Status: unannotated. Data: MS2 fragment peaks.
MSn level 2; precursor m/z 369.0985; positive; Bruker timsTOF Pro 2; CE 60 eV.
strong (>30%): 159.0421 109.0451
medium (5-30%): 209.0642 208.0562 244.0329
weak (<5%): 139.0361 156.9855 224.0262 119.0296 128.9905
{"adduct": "[M+H]+", "formula": "C18H16ClF3N2O", "smiles": "O=C(NC1CC1)c1ccc(NCc2ccccc2C(F)(F)F)cc1Cl"}
